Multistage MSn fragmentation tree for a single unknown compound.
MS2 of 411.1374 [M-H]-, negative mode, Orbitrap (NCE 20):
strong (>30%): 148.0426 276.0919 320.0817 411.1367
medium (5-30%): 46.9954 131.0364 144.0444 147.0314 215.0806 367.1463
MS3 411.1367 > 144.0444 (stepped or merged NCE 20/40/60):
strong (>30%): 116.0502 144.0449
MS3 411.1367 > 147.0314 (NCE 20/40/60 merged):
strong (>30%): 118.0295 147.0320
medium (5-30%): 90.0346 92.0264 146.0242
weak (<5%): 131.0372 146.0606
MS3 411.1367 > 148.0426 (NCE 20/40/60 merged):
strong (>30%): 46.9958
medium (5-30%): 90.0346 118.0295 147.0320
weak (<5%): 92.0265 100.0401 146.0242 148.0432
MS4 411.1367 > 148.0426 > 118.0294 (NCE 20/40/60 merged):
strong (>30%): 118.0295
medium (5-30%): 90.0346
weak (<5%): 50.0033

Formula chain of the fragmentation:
C22H23N2O4S- -(C13H17NO3S)-> C9H6NO-
FORMULA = C22H24N2O4S
SMILES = c1cc2c(ccn2CC(=O)NC(CCSC)C(=O)O)cc1OCc1ccccc1
